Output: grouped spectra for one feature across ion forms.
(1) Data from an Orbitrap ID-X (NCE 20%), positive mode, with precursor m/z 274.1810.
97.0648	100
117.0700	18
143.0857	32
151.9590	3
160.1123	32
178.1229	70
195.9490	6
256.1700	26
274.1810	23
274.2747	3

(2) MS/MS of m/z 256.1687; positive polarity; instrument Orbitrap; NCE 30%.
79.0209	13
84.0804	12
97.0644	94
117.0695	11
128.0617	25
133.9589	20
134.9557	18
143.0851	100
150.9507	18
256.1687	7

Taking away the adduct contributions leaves 273.1737 from 274.1810 as [M+H]+; 273.1720 from 256.1687 as [M+H-H2O]+.
Which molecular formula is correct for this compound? C17H23NO2. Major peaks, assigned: from the [M+H]+ precursor, 256.1700 C17H22NO+, 178.1229 C11H16NO+, 160.1123 C11H14N+, 143.0857 C11H11+, 97.0648 C6H9O+. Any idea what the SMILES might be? CC1(C)CC1C(=O)NCC1CCC(c2ccccc2)O1.
